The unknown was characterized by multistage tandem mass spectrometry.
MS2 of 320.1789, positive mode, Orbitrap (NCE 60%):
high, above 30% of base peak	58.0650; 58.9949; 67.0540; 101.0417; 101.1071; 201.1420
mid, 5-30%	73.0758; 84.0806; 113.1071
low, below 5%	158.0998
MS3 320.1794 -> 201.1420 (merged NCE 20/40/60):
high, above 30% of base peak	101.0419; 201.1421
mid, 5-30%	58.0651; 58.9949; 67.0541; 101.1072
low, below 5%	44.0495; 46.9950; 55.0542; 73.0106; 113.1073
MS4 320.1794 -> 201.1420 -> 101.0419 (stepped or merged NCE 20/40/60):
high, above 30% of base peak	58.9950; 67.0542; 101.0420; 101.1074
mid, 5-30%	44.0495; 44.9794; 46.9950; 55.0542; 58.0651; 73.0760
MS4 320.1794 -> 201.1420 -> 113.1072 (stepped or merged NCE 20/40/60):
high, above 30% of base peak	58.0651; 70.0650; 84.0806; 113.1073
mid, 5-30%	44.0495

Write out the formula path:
C17H26N3OS+ -(C7H5NO)-> C10H21N2S+ -(C5H12N2)-> C5H9S+
C17H26N3OS+ -(C7H5NO)-> C10H21N2S+ -(C4H8S)-> C6H13N2+
1. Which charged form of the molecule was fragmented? [M+H]+
2. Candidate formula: C17H25N3OS
3. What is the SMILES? C1CCN(C2CCSCC2)CCN1C(=O)Nc1ccccc1
4. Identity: N-phenyl-4-(thian-4-yl)-1,4-diazepane-1-carboxamide
